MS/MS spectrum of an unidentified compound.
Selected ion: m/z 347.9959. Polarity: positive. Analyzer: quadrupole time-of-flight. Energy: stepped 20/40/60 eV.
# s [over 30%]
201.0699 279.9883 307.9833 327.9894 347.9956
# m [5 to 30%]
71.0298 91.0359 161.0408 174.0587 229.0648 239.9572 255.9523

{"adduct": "[M+H]+", "formula": "C12H9BrF3N3O", "smiles": "O=C(Nc1nc2cc(Br)c(F)cc2[nH]1)C1(C(F)F)CC1"}
